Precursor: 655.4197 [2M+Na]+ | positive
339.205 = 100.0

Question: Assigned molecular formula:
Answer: C19H28N2O2
Question: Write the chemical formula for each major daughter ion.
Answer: 339.205 C19H28N2NaO2+
Question: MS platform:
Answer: Bruker timsTOF Pro 2
Question: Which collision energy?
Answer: 20 eV
Question: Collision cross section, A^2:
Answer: 258.6
